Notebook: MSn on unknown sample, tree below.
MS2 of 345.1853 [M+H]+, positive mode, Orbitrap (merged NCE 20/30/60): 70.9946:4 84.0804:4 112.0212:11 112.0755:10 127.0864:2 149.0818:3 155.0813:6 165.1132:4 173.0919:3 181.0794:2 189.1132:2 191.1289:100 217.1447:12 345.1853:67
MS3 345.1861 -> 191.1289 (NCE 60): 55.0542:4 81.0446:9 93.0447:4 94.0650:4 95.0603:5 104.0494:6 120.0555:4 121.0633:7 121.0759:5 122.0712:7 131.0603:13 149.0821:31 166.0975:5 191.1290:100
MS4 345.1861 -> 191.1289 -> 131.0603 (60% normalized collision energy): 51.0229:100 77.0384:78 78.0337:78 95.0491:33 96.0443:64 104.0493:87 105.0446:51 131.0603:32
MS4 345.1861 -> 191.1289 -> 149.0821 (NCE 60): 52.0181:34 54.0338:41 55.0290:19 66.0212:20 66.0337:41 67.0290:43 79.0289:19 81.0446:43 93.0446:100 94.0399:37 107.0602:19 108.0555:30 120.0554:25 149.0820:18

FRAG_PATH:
C17H25N6S+ -(C7H10N2S)-> C10H15N4+ -(C2H8N2)-> C8H7N2+
C17H25N6S+ -(C7H10N2S)-> C10H15N4+ -(C3H6)-> C7H9N4+
formula: C17H24N6S
smiles: c1(N2CCCC2)ccnc(N2CCN(Cc3csc(C)n3)CC2)n1
name: 2-{4-[(2-methyl-1,3-thiazol-4-yl)methyl]piperazin-1-yl}-4-(pyrrolidin-1-yl)pyrimidine
